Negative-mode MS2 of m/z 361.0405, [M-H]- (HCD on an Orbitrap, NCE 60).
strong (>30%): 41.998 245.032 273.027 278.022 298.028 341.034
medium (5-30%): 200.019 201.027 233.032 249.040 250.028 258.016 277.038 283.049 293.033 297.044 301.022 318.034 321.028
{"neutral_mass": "362.0490", "precursor_ion": "C15H7F6N2O2-", "fragments": "341.034 C15H6F5N2O2-; 273.027 C14H4F3N2O-; 41.998 CNO-", "neutral_losses": "FH (hydrogen fluoride) to 341.034", "diagnostic_ions": "41.998 = cyanate", "formula": "C15H8F6N2O2", "rdbe": "10", "class": "Benzimidazoles / Phenylbenzimidazoles", "groups": "phenol, benzene ring, imidazole, trifluoromethyl", "smiles": "O=c1[nH]c2cc(C(F)(F)F)ccc2n1-c1cc(C(F)(F)F)ccc1O"}
